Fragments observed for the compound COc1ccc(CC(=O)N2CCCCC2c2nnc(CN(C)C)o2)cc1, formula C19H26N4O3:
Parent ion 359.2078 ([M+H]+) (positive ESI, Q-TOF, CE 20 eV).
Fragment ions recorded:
84.0817, 1000 C5H10N+ / 103.0872, 38 / 109.0769, 184 C6H9N2+ / 121.0654, 87 C8H9O+ / 128.0824, 279 C5H10N3O+ / 211.1562, 631 C10H19N4O+ / 232.1336, 319 C14H18NO2+ / 314.1505, 131 C17H20N3O3+
359.2081, 681 C19H27N4O3+
CCS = 179.8
